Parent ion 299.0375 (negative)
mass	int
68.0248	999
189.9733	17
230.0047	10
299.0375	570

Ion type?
[M-H]-
What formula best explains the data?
C11H13ClN4O2S
Compound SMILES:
CC(CNS(=O)(=O)c1ccc(Cl)cc1)n1cncn1
Name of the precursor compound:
4-Chloro-N-(2-[1,2,4]triazol-1-yl-propyl)-benzenesulfonamide
Instrument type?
Orbitrap ID-X, MSn scans merged into one pseudo-MS2
Energy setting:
NCE 20/30/40/60 merged
